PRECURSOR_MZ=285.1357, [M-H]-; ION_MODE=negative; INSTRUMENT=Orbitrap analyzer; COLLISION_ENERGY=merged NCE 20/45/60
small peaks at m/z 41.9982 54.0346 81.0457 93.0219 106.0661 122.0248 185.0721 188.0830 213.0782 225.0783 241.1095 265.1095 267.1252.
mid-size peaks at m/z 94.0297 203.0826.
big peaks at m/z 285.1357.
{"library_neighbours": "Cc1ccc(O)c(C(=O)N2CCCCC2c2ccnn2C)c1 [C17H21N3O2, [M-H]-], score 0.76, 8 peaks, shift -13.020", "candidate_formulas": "C15H18N4O2 (0.0 ppm), C10H21F3N4S (-3.2 ppm), C9H24Cl2N6 (-3.4 ppm); 12 CHNOPSFCl formulas within 5 ppm", "formula": "C15H18N4O2", "precursor_ion": "C15H17N4O2-", "fragments": "203.0826 C11H11N2O2-; 185.0721 C11H9N2O-; 94.0297 C5H4NO-; 93.0219 C5H3NO-; 81.0457 C4H5N2-; 54.0346 C3H4N-; 41.9982 CNO-", "diagnostic_ions": "41.9982 = cyanate", "smiles": "Cn1nccc1C1CCCCN1C(=O)c1ccc[nH]c1=O"}
